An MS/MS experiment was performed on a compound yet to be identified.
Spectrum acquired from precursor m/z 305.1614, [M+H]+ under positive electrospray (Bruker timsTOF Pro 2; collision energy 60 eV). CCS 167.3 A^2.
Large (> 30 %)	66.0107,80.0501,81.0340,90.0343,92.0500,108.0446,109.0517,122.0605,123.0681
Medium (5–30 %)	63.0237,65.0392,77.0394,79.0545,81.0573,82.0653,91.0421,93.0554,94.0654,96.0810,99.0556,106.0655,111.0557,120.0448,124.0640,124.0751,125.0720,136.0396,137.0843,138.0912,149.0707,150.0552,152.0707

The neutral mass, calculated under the [M+H]+ assumption, is 305.1614 - 1.0073 = 304.1541 Da.
For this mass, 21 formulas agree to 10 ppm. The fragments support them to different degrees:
C15H20N4O3 +1.9 ppm, 100%
C9H21N8O2P +5.3 ppm, 99%
C13H19F3N4O +10.0 ppm, 99%
C10H18F2N8O -10.0 ppm, 99%
Parsimony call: C15H20N4O3 (+1.9 ppm, RDBE 8) beats C9H21N8O2P, which covers the fragments equally but needs more heteroatom kinds.
Given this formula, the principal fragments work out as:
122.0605 C7H8NO+, loss of C8H13N3O2
108.0446 C6H6NO+, loss of C9H15N3O2
92.0500 C6H6N+, loss of C9H15N3O3
90.0343 C6H4N+, loss of C9H17N3O3
81.0340 C5H5O+, loss of C10H16N4O2
Fragment-to-structure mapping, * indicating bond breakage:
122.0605 *c1cc(C)nc(OC)c1
92.0500 *c1cc(*)nc(C)c1
90.0343 *c1cc(*)nc(C)c1
We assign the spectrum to (3aR,7aS)-5-(2-methoxy-6-methylpyridine-4-carbonyl)-1-methyl-octahydro-1H-imidazo[4,5-c]pyridin-2-one, formula C15H20N4O3, SMILES COc1cc(C(=O)N2CCC3C(C2)NC(=O)N3C)cc(C)n1.
